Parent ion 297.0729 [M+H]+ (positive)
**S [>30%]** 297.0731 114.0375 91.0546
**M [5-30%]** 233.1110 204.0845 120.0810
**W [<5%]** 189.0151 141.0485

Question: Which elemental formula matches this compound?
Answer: C13H16N2O2S2
Question: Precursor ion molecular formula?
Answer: C13H17N2O2S2+
Question: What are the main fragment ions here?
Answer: 141.0485 C6H9N2S+; 114.0375 C5H8NS+; 91.0546 C7H7+
Question: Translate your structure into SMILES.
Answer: Cc1cnc(CCNS(=O)(=O)Cc2ccccc2)s1
Question: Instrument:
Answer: Bruker timsTOF Pro 2
Question: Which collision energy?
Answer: 20 eV
Question: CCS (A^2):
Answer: 164.4
